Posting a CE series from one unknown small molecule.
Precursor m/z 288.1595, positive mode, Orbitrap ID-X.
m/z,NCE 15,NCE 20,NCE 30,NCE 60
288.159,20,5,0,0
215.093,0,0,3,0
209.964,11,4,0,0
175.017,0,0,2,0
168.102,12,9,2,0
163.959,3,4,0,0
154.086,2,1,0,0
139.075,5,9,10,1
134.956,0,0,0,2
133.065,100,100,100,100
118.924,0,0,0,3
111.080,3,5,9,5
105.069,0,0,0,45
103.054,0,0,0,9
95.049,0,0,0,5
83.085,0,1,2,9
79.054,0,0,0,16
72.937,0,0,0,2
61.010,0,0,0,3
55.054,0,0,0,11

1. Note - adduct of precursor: [M+H]+
2. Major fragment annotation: 168.102 C9H14NO2+, 133.065 C9H9O+, 105.069 C8H9+, 79.054 C6H7+, 55.054 C4H7+
3. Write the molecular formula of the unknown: C17H21NO3
4. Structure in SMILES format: C1CC2(C(=O)NCc3cccc4c3OCC4)CCCC2O1
